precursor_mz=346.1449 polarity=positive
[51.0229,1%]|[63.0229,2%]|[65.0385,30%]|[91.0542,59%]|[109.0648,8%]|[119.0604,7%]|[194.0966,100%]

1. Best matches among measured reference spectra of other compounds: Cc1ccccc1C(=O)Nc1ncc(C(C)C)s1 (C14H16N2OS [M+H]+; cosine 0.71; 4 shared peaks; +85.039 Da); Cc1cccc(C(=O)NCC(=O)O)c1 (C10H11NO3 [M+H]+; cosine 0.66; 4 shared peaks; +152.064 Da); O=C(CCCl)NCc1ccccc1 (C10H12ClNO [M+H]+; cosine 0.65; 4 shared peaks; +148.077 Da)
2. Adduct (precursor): [M+H]+
3. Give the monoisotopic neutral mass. 345.1365
4. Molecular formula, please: C22H19NO3
5. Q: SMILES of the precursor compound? COC(=O)c1ccccc1OC(=Nc1ccc(C)cc1)c1ccccc1
6. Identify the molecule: methyl 2-[[(4-methylphenyl)imino](phenyl)methoxy]benzoate
7. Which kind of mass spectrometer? Orbitrap ID-X, MSn scans merged into one pseudo-MS2
8. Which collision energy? NCE 15/20/40/60 merged
